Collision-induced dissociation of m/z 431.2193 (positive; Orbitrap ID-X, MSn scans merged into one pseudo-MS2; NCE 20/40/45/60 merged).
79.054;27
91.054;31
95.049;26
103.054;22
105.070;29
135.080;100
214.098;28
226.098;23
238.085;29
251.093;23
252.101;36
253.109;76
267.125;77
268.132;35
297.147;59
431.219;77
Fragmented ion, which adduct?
[M+H]+
Possible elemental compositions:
C24H26N6O2 (+0.7 ppm), C23H30F4O3 (-2.5 ppm), C11H28ClF5N10 (+3.1 ppm); 61 CHNOPSFCl formulas within 5 ppm
Candidate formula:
C24H26N6O2
Formula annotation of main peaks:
297.147 C15H17N6O+, 251.093 C14H11N4O+, 226.098 C13H12N3O+, 135.080 C9H11O+, 105.070 C8H9+, 95.049 C6H7O+, 91.054 C7H7+, 79.054 C6H7+
Which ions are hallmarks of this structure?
91.054 = benzyl/tropylium
SMILES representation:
c1(OC)nc(-c2cc(C)c(NC(C)c3ccc(OC)cc3)nn2)ccc1-n1cnc(C)c1
What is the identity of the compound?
A beta 42-IN-2
